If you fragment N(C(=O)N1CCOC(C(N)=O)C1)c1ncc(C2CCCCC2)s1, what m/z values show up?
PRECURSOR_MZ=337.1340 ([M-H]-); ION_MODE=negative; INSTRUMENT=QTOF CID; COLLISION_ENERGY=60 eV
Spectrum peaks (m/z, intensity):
	[72.009,24]
	[74.025,41]
	[84.045,9]
	[93.046,8]
	[95.025,34]
	[97.994,47]
	[111.055,22]
	[129.067,100]
